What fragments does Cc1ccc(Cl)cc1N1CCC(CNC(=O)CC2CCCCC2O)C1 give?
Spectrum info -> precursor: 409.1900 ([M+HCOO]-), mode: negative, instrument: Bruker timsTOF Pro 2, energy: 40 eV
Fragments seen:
363.1847	100	C20H28ClN2O2-
156.1027	33	C8H14NO2-
361.1686	32
138.0922	16	C8H12NO-
345.1740	15	C20H26ClN2O-
140.0268	7	C7H7ClN-
136.0763	7	C8H10NO-
139.0749	5	C8H11O2-
Collision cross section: 214.1
